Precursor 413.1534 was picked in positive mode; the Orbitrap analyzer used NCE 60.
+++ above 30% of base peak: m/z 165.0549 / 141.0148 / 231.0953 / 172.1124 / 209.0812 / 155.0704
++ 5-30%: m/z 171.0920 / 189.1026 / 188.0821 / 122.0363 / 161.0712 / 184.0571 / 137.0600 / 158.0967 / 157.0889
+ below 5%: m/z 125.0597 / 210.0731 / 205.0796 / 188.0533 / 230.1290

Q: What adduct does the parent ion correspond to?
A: [M+H]+
Q: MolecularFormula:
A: C22H24N2O4S
Q: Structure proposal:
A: c1(C)cc2nc(SCCOC(=O)c3cc(OC)cc(OC)c3)nc(C)c2cc1C
Q: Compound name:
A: 2-[(4,6,7-trimethyl-2-quinazolinyl)sulfanyl]ethyl 3,5-dimethoxybenzoate
